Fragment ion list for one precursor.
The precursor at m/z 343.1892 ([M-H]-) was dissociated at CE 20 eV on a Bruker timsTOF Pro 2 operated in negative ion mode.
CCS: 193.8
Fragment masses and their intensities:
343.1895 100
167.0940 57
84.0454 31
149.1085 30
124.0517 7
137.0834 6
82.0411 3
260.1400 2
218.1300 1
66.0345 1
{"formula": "C17H24N6O2", "smiles": "Cn1cnnc1C1CN(C(=O)Nc2ccc(C(C)(C)C)nc2)CCO1"}
